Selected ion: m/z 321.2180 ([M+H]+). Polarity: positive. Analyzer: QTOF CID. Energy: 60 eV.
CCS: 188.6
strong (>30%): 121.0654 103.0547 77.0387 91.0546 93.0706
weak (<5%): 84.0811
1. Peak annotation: 121.0654 C8H9O+; 103.0547 C8H7+; 93.0706 C7H9+; 91.0546 C7H7+; 77.0387 C6H5+
2. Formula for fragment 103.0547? C8H7+
3. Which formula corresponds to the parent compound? C18H28N2O3
4. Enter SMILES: CC(C)COc1ccc(C(C)NC(=O)N2CCC(CO)C2)cc1
5. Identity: 3-(hydroxymethyl)-N-{1-[4-(2-methylpropoxy)phenyl]ethyl}pyrrolidine-1-carboxamide
